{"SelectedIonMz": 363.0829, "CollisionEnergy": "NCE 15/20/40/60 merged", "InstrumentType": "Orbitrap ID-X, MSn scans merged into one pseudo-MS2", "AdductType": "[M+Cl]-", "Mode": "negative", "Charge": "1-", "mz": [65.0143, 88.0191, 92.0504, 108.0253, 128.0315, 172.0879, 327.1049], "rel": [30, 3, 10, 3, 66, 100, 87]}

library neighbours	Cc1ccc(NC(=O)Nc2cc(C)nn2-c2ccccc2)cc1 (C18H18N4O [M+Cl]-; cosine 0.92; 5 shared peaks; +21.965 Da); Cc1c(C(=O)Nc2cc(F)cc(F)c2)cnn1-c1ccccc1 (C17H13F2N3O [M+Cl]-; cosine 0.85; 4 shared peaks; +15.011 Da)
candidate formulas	C17H14F2N4O (-0.2 ppm), C14H23F3OS2 (-2.3 ppm), C13H26Cl2N2OS (-2.4 ppm), C20H13FN4 (+3.3 ppm), C13H23Cl2FN2O2 (+4.4 ppm); 31 CHNOPSFCl formulas within 5 ppm
formula	C17H14F2N4O
fragments	327.1049 C17H13F2N4O-, 172.0879 C10H10N3-, 128.0315 C6H4F2N-
class	Organoheterocyclic compounds > Azoles > Pyrazoles
smiles	Cc1cc(NC(=O)Nc2ccc(F)c(F)c2)n(-c2ccccc2)n1
